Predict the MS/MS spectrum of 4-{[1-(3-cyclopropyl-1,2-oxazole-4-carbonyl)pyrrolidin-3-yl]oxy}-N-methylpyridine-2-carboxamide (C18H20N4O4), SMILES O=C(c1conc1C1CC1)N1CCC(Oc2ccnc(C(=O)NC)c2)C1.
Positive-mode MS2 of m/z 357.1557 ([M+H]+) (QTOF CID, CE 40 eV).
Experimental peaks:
68.014, 2 C3H2NO+
70.066, 3 C4H8N+
80.050, 4 C5H6N+
94.029, 29 C5H4NO+
108.045, 17 C6H6NO+
112.040, 2 C5H6NO2+
122.024, 18 C6H4NO2+
135.056, 100 C7H7N2O+
136.040, 18 C7H6NO2+
153.066, 36 C7H9N2O2+
